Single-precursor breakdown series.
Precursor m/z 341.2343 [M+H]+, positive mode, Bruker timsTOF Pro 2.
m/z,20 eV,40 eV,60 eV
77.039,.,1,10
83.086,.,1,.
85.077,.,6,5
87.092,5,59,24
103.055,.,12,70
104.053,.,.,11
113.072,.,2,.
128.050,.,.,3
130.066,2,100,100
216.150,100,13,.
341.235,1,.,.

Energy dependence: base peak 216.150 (C13H18N3+) at low CE -> 130.066 (C9H8N+) at high CE.
fragments	216.150 C13H18N3+, 130.066 C9H8N+, 103.055 C8H7+, 87.092 C4H11N2+, 77.039 C6H5+
formula	C20H28N4O
smiles	c1ccc(C(C)N2CCN(C(=O)NC3CCCCC3)CC2)cc1C#N
